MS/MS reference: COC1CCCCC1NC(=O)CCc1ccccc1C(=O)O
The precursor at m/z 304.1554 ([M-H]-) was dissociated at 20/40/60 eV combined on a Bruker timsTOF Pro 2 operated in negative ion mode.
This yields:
103.0553 21 | 131.0498 66 | 148.0768 216 | 228.1400 220 | 260.1661 845 | 304.1562 999
CCS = 174.1
